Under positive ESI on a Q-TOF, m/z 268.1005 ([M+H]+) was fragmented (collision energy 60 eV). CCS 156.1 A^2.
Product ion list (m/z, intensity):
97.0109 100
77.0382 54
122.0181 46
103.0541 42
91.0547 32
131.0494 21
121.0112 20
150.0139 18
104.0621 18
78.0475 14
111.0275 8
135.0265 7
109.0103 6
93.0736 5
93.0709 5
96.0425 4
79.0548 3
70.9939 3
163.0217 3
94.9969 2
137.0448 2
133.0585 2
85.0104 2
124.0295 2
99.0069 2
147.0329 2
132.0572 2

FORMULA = C13H17NO3S
SMILES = c1(C2CC2C(=O)N(CC)CC(=O)O)sccc1C
